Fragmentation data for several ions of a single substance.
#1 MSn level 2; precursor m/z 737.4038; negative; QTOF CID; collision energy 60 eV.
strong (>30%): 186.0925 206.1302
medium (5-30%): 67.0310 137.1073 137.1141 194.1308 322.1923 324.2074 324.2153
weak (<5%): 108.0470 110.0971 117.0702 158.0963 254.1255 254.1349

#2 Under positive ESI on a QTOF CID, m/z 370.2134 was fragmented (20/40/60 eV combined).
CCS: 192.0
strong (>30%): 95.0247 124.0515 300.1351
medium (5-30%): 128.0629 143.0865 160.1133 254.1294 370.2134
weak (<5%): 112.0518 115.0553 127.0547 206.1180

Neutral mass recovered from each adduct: 369.2055 from 737.4038 as [2M-H]-, 369.2061 from 370.2134 as [M+H]+.
- What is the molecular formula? C21H27N3O3
- Fragment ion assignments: from the [M+H]+ precursor, 300.1351 C16H18N3O3+, 254.1294 C15H16N3O+, 143.0865 C11H11+, 124.0515 C5H6N3O+, 95.0247 C4H3N2O+
- Top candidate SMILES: CCC(CC)n1nccc1C(=O)N1CCC(C(=O)O)(c2ccccc2)CC1
